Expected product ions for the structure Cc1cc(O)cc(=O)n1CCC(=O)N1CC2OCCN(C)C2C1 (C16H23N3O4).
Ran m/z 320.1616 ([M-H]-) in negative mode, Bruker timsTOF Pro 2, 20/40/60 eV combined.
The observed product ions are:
**medium** 320.162 [C16H22N3O4-] / 80.050 [C5H6N-] / 82.030 [C4H4NO-]
**strong** 124.041 [C6H6NO2-]
CCS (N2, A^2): 172.1
